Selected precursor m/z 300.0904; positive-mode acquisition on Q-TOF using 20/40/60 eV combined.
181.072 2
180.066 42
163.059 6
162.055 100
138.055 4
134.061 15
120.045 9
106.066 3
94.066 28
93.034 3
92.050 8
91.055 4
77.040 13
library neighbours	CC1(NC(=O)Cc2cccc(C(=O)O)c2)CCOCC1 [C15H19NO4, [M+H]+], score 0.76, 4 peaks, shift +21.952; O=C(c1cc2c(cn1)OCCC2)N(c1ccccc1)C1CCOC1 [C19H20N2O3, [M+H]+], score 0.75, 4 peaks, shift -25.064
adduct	[M+H]+
neutral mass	299.0827
candidate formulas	C13H17NO5S (+1.3 ppm), C8H12F3N5O4 (-3.4 ppm), C9H16F2N3O4P (-5.1 ppm), C19H10FN3 (-9.2 ppm); 39 CHNOPSFCl formulas within 10 ppm
formula	C13H17NO5S
precursor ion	C13H18NO5S+
smiles	CC(C)(C)S(=O)(=O)CC(=O)Nc1cccc(C(=O)O)c1
